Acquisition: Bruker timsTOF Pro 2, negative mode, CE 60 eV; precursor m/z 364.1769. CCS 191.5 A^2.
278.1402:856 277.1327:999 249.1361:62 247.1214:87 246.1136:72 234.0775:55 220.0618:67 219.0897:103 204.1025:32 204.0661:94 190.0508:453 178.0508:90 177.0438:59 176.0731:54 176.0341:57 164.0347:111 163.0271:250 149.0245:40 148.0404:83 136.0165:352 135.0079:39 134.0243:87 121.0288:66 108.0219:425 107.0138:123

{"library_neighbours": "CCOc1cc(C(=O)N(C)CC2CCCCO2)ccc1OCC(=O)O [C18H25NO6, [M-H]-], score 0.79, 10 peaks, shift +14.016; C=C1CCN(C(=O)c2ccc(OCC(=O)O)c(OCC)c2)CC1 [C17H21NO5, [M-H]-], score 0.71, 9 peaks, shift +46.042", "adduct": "[M-H]-", "neutral_mass": "365.1838", "formula": "C19H27NO6", "fragments": "278.1402 C15H20NO4-; 277.1327 C15H19NO4-; 190.0508 C10H8NO3-", "smiles": "CCOc1cc(C(=O)N2CCOCC2CC(C)C)ccc1OCC(=O)O"}
